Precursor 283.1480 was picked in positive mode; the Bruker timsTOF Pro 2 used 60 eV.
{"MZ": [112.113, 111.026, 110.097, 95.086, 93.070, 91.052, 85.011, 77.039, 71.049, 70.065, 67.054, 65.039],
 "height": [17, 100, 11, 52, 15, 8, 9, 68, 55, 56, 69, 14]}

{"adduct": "[M+H]+", "formula": "C14H22N2O2S", "smiles": "O=C(NCCc1cccs1)N1CCCC1CCCO"}
